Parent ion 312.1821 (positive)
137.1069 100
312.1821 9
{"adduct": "[M+H]+", "candidate_formulas": "C9H23ClFN9 (-0.2 ppm), C17H21N5O (+0.7 ppm), C17H29NS2 (+2.2 ppm); 10 CHNOPSFCl formulas within 5 ppm", "formula": "C17H21N5O", "fragments": "137.1069 C8H13N2+", "groups": "amide; pyridine; imidazole; pyrazole", "smiles": "CCCn1nc(C)cc1CN(C)C(=O)c1cn2ccccc2n1", "instrument": "Orbitrap ID-X", "collision_energy": "NCE 15"}
